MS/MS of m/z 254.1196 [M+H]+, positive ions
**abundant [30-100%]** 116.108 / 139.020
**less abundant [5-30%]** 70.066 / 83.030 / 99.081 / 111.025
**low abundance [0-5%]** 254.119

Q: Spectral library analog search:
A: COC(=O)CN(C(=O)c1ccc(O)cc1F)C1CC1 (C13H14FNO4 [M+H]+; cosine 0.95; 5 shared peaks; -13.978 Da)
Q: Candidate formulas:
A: C10H17F2NO4 (-1.0 ppm), C13H16FNO3 (+3.6 ppm), C10H21Cl2N3 (+4.2 ppm), C9H15N7S (+5.4 ppm); 15 CHNOPSFCl formulas within 10 ppm
Q: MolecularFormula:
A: C13H16FNO3
Q: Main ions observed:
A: 139.020 C7H4FO2+; 116.108 C6H14NO+; 83.030 C5H4F+
Q: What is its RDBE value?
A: 6
Q: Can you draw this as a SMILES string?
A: CCOC1CC(NC(=O)c2ccc(F)cc2O)C1
Q: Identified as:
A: 4-fluoro-2-hydroxy-N-[(1s,3s)-3-ethoxycyclobutyl]benzamide
Q: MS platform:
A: Bruker timsTOF Pro 2
Q: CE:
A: stepped 20/40/60 eV
Q: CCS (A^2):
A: 155.6
